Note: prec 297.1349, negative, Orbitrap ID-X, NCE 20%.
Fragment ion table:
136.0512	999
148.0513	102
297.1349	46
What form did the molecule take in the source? [M-H]-. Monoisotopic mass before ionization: 298.1430. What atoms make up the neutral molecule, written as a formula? C16H18N4O2. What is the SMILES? O=C(CCNNC(=O)c1ccncc1)NCc1ccccc1. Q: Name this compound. Nialamide.
